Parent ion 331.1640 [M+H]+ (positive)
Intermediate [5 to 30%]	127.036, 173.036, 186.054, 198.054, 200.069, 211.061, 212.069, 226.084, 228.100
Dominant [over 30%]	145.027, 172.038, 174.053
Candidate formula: C16H21F3N2O2
Main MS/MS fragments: 228.100 C12H13F3N+, 226.084 C12H11F3N+, 212.069 C11H9F3N+, 211.061 C11H8F3N+, 186.054 C9H7F3N+, 174.053 C8H7F3N+, 172.038 C8H5F3N+
Translate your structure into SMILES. CC(C)(O)C(=O)NC1CCN(c2cccc(C(F)(F)F)c2)CC1
Name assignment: 2-hydroxy-2-methyl-N-{1-[3-(trifluoromethyl)phenyl]piperidin-4-yl}propanamide
Which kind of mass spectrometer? Bruker timsTOF Pro 2
Energy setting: 60 eV
CCS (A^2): 175.8
